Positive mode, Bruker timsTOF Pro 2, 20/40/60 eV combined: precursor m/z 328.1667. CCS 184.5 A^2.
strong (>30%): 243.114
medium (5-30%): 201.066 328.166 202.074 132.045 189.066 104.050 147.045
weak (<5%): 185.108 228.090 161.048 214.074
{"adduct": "[M+H]+", "formula": "C18H21N3O3", "smiles": "CCCC(NC(=O)C1CC1)c1nc(-c2ccc3c(c2)OCO3)c[nH]1"}
